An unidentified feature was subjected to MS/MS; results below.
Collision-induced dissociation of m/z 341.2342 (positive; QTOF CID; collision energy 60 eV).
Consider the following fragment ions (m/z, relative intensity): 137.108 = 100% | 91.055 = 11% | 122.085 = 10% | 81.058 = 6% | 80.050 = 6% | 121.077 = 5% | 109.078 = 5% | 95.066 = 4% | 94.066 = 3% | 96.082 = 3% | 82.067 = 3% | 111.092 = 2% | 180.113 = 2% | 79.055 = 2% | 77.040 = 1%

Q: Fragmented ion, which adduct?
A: [M+H]+
Q: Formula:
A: C20H28N4O
Q: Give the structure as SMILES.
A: Cc1nn(C)c(C)c1CCNC(=O)NCC1CC(c2ccccc2)C1
